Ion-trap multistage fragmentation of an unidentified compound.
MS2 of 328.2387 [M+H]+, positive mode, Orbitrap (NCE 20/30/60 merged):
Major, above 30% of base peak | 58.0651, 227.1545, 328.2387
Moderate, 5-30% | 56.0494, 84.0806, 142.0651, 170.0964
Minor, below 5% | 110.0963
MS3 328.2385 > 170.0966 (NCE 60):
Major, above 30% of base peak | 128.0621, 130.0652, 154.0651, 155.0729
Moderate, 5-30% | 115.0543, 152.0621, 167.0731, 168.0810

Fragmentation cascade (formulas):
C20H30N3O+ -(C8H18N2O)-> C12H12N+
Question: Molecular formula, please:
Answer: C20H29N3O
Question: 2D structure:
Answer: CCC(C)NC(=O)C(C)N1CCC(c2c[nH]c3ccccc23)CC1
